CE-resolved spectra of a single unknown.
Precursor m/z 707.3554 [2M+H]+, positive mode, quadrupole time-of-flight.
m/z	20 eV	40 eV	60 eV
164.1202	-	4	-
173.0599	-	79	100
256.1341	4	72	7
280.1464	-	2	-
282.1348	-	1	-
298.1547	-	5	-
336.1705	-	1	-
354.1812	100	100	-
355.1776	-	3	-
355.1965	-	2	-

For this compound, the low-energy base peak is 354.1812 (C20H24N3O3+) and the high-energy base peak is 173.0599 (C11H9O2+).
FRAGMENTS: 354.1812 C20H24N3O3+, 256.1341 C16H18NO2+, 173.0599 C11H9O2+
FORMULA: C20H23N3O3
SMILES: c1(C(=O)N2CCCCC2c2noc(CC)n2)coc2ccc(CC)cc12
